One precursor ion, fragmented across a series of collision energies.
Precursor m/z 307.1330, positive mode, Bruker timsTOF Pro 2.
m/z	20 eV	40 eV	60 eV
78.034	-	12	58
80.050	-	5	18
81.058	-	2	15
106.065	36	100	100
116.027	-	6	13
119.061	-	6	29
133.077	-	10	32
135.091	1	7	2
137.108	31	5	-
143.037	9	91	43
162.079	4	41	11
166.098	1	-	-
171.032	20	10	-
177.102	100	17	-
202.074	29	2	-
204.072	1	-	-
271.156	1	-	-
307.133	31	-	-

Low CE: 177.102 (C10H13N2O+) most intense. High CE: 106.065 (C7H8N+) most intense.
Precursor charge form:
[M+H]+
Which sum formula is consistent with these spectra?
C15H19ClN4O
Report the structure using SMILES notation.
Cc1nn(CC(=O)N(C)C(C)c2ccccn2)c(C)c1Cl
